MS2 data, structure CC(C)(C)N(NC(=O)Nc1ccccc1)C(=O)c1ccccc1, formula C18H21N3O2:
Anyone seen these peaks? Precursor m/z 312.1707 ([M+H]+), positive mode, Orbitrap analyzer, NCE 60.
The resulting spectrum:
53.0383:4 C4H5+
59.0236:22 CH3N2O+
77.0382:4 C6H5+
79.0538:4 C6H7+
92.0490:3 C6H6N+
94.0647:7 C6H8N+
95.0487:32
105.0330:100 C7H5O+
105.0443:14 C6H5N2+
119.0599:4 C7H7N2+
137.0705:41 C7H9N2O+
